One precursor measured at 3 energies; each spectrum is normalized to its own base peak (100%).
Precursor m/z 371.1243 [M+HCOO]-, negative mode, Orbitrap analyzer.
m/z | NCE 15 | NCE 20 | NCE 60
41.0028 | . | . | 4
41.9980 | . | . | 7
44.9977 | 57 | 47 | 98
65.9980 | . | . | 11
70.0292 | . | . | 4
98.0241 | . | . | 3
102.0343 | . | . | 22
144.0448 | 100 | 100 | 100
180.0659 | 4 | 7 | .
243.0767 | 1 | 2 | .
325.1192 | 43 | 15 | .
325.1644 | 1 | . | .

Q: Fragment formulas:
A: 325.1192 C18H17N2O4-, 144.0448 C9H6NO-, 65.9980 C3NO-
Q: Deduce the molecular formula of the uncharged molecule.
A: C18H18N2O4
Q: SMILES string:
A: c1coc(CC(C)(O)CNC(=O)c2cc(-c3ccccc3)on2)c1
